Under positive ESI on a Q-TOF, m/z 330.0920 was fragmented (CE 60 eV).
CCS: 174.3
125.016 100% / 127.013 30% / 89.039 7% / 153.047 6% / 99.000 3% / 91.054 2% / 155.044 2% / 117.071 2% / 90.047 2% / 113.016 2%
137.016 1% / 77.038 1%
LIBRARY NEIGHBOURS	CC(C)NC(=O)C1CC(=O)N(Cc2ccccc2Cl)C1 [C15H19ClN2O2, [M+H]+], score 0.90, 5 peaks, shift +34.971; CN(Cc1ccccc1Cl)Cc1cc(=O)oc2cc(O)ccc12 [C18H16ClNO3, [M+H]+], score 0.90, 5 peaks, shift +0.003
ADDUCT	[M+H]+
FORMULA	C15H20ClNO3S
FRAGMENTS	153.047 C9H10Cl+, 125.016 C7H6Cl+
SMILES	C1C(S(=O)(=O)CC)CN1C(=O)C(C)(C)c1cccc(Cl)c1
